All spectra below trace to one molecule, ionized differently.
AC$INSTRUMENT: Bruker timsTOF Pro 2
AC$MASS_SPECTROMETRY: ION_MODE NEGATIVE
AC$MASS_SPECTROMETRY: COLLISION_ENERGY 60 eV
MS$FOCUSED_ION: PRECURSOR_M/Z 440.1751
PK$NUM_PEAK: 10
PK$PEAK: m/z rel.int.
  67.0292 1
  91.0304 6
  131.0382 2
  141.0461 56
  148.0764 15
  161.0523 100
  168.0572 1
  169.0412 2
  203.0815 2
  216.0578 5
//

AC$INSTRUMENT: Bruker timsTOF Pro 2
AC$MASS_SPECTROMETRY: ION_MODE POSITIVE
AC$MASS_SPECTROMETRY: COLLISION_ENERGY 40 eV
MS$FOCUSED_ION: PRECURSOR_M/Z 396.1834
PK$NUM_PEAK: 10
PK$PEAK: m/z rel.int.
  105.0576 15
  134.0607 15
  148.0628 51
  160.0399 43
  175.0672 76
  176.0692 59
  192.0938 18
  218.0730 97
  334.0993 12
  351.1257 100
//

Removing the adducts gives 395.1769 from 440.1751 as [M+HCOO]-, 395.1761 from 396.1834 as [M+H]+.
Formula	C21H22FN5O2
Fragments	from the [M+H]+ precursor, 351.1257 C19H16FN4O2+, 218.0730 C11H9FN3O+, 176.0692 C10H10NO2+, 175.0672 C10H8FN2+, 160.0399 C9H6NO2+
Name	4-{[({[3-fluoro-4-(1H-imidazol-1-yl)phenyl]methyl}carbamoyl)amino]methyl}-N,N-dimethylbenzamide
Smiles	CN(C)C(=O)c1ccc(CNC(=O)NCc2ccc(-n3ccnc3)c(F)c2)cc1
